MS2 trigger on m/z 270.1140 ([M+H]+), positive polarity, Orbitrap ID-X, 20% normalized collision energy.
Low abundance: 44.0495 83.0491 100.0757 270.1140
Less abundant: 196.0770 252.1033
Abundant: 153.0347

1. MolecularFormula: C13H16FNO4
2. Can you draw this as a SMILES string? COc1ccc(C(=O)NC(C)C(C)C(=O)O)c(F)c1
